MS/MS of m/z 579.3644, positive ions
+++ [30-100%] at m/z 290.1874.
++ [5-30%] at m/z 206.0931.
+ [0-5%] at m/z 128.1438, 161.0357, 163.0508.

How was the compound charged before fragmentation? [2M+H]+
Which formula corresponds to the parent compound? C16H23N3O2
What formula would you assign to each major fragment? 290.1874 C16H24N3O2+; 206.0931 C10H12N3O2+; 161.0357 C8H5N2O2+
What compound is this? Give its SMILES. C(C)C(CC)CN(CC)C(=O)c1cnc2onc(C)c2c1
Instrument: Bruker timsTOF Pro 2
Energy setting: 40 eV
Collision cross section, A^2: 241.1
